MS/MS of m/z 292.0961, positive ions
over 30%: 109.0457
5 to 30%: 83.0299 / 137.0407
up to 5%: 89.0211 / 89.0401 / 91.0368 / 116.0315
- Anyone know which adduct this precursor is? [M+H]+
- What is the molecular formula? C13H13F4NO2
- Which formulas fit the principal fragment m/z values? 109.0457 C4H7F2O+, 91.0368 C4H5F2+, 89.0211 C4H3F2+
- Connectivity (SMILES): Cc1ccc(F)cc1C(=O)N1CCC(O)(C(F)(F)F)C1
- Instrument: Bruker timsTOF Pro 2
- CE: 60 eV
- CCS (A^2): 157.7
